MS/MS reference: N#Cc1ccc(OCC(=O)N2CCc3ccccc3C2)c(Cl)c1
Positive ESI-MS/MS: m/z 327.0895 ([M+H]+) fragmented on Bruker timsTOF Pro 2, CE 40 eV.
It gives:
```
175.100[16]
174.092[18] [C11H12NO+]
166.006[6] [C8H5ClNO+]
160.077[30] [C10H10NO+]
158.098[8] [C11H12N+]
146.097[6] [C10H12N+]
132.082[90] [C9H10N+]
130.066[4] [C9H8N+]
118.066[73] [C8H8N+]
117.070[100] [C9H9+]
116.063[66] [C9H8+]
115.055[18] [C9H7+]
104.063[21] [C8H8+]
103.054[2] [C8H7+]
102.035[2] [C7H4N+]
91.055[7] [C7H7+]
```
Collision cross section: 180.8
